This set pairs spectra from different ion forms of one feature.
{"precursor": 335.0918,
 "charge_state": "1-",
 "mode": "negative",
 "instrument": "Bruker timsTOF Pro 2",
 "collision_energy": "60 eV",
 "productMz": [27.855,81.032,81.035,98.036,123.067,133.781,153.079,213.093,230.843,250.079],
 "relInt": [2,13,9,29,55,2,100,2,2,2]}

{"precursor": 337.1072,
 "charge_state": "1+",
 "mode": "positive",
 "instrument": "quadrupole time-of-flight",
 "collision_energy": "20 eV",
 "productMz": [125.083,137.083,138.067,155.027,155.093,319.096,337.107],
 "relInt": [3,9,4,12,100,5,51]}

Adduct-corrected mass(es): 336.0991 from 335.0918 as [M-H]-, 336.0999 from 337.1072 as [M+H]+.
1. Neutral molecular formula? C15H17ClN4O3
2. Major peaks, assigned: from the [M-H]- precursor, 123.067 C5H7N4-, 98.036 C3H4N3O-, 81.035 C5H5O-
3. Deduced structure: COc1ccc(Cl)cc1CC(=O)NC1CCOC1c1ncn[nH]1
